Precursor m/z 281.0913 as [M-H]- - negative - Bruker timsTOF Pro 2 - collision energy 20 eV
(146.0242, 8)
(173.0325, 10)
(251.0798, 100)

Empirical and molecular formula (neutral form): C14H13F3N2O
SMILES: OCC(Nc1ccc(C(F)(F)F)cn1)c1ccccc1
Common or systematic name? (2S)-2-phenyl-2-{[5-(trifluoromethyl)pyridin-2-yl]amino}ethan-1-ol
